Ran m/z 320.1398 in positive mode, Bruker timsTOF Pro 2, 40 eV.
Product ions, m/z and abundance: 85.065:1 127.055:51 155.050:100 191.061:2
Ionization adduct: [M+H]+. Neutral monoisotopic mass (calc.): 319.1321. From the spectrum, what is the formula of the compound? C19H17N3O2. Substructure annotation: nitrile; benzene ring. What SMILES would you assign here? N#Cc1nc(-c2cccc3ccccc23)oc1NCC1CCCO1.
